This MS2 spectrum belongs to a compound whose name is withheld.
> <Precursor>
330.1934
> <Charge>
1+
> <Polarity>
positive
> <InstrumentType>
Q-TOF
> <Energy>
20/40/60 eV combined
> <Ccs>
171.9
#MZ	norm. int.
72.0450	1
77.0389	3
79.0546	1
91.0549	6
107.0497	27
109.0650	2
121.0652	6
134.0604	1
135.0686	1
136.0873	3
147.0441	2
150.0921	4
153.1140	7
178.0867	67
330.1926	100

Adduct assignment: [M+H]+. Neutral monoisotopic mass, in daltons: 329.1852. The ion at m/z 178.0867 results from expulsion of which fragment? C7H12N4. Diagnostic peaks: 91.0549 = benzyl/tropylium, 77.0389 = phenyl. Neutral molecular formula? C17H23N5O2. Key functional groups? amide, secondary amine, benzene ring. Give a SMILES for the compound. CNC(=O)COc1ccccc1CNC1CCc2nc(C)nn2C1.
